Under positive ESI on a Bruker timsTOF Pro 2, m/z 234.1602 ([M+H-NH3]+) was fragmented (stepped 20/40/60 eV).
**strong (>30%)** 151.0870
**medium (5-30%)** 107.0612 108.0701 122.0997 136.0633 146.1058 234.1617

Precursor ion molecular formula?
C13H20N3O+
What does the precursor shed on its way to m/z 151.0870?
C5H9N
Give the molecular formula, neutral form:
C13H22N4O
Degrees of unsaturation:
5
Compound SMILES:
CC(C)c1cc(C(=O)N2CCCC(N)C2)nn1C
